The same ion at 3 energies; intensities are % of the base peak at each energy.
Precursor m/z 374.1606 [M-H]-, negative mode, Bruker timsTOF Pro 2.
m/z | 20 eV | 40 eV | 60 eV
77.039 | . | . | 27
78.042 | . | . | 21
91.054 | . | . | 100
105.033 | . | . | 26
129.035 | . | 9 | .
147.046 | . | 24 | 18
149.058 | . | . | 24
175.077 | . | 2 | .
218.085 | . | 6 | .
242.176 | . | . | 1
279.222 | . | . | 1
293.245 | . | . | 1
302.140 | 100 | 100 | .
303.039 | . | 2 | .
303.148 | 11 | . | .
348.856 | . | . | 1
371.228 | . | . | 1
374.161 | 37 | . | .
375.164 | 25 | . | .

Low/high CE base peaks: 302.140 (C17H20NO4-) / 91.054 (C7H7-).
Which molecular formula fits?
C20H25NO6
Which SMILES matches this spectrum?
O=C(O)CCN(C(=O)C1CC1c1ccc2c(c1)OCCO2)C1CCOCC1
